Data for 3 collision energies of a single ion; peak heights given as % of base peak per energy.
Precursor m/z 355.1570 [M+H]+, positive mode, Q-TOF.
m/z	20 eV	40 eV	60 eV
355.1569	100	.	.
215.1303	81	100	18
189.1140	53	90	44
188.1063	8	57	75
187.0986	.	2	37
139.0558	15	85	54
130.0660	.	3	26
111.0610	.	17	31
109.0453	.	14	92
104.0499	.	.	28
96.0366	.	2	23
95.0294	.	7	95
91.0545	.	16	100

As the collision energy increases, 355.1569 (C19H20FN4O2+) gives way to 91.0545 (C7H7+) as the dominant ion.
Q: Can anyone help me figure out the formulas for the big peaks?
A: 189.1140 C10H13N4+; 139.0558 C8H8FO+; 111.0610 C7H8F+; 109.0453 C7H6F+; 104.0499 C7H6N+; 95.0294 C6H4F+; 91.0545 C7H7+
Q: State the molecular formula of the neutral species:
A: C19H19FN4O2
Q: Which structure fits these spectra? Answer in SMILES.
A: CCc1nc(-c2ccccc2NC(=O)C(C)Oc2ccccc2F)n[nH]1
Q: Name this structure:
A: N-[2-(3-ethyl-1H-1,2,4-triazol-5-yl)phenyl]-2-(2-fluorophenoxy)propanamide
